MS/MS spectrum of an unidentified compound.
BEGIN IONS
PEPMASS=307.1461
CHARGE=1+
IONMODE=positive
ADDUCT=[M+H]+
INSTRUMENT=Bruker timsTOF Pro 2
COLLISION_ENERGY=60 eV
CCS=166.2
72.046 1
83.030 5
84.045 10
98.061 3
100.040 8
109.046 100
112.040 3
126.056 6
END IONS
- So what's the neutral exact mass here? 306.1380
- Formula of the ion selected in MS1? C16H20FN2O3+
- Can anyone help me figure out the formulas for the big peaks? 109.046 C7H6F+, 100.040 C4H6NO2+, 84.045 C4H6NO+
- State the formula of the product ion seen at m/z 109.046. C7H6F+
- State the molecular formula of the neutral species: C16H19FN2O3
- RDBE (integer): 8
- List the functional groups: amide; imide; benzene ring; aryl fluoride
- Structural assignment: O=C(CCN1C(=O)CCC1=O)NCCCc1cccc(F)c1
